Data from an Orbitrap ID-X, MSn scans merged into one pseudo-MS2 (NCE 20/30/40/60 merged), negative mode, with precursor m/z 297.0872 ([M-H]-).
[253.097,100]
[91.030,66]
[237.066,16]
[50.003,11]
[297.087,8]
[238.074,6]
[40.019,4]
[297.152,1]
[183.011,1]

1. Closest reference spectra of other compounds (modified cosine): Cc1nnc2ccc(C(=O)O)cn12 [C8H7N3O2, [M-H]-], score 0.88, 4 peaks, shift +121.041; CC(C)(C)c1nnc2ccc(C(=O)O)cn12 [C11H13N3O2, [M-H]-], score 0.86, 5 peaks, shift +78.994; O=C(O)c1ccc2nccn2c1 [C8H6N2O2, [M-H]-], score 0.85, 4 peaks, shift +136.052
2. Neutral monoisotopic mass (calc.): 298.0954
3. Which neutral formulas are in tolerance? C12H18F3O3P (-0.3 ppm), C10H15N6O3P (+0.5 ppm), C8H15F5N2O4 (-2.4 ppm), C16H14N2O4 (-3.0 ppm); 22 CHNOPSFCl formulas within 5 ppm
4. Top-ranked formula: C16H14N2O4
5. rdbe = 11
6. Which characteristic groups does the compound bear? carboxylic acid, benzene ring, pyridine
7. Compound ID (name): amlexanox
8. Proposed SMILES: CC(C)c1ccc2oc3nc(N)c(C(=O)O)cc3c(=O)c2c1
